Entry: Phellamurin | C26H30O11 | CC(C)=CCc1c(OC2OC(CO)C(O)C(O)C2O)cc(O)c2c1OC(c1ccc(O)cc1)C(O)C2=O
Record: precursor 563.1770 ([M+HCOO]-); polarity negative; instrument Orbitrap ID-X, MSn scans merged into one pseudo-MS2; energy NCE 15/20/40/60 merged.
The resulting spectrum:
57.0344 (8, C3H5O-), 124.0164 (9, C6H4O3-), 133.0657 (5), 149.0969 (5, C10H13O-), 151.0763 (6), 152.0112 (5), 177.0189 (8, C9H5O4-), 177.0554 (7), 193.0863 (41, C11H13O3-), 219.0652 (22, C12H11O4-), 283.1323 (9, C18H19O3-), 311.1270 (6, C19H19O4-), 327.1218 (31, C19H19O5-), 355.1162 (100, C20H19O6-), 489.1753 (5, C25H29O10-), 517.1700 (14, C26H29O11-)
